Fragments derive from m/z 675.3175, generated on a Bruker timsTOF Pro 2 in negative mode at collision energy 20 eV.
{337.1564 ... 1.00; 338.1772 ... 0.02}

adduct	[2M-H]-
formula	C20H22N2O3
fragments	337.1564 C20H21N2O3-
